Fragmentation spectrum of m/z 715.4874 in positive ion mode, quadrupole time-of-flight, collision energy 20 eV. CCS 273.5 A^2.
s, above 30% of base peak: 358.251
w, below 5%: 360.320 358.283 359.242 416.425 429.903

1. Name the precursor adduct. [2M+H]+
2. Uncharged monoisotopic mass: 357.2416
3. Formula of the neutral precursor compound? C21H31N3O2
4. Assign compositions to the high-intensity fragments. 358.251 C21H32N3O2+
5. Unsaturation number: 8
